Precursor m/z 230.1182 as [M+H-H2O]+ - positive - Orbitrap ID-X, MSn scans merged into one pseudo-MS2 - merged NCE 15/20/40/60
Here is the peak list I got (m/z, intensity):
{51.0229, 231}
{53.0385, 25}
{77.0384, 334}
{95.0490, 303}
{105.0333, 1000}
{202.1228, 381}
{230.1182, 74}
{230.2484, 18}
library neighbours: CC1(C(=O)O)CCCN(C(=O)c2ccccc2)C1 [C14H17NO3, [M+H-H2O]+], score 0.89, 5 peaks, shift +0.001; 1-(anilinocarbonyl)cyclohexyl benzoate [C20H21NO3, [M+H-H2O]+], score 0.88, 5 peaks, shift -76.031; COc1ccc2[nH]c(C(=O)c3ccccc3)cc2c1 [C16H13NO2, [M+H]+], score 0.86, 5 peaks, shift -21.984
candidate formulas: C7H17N7OS (-0.2 ppm), C11H18FNO4 (-2.0 ppm), C14H17NO3 (+2.6 ppm); 4 CHNOPSFCl formulas within 5 ppm
formula: C14H17NO3
smiles: C(=O)(c1ccccc1)N1CCCCC1(C)C(=O)O
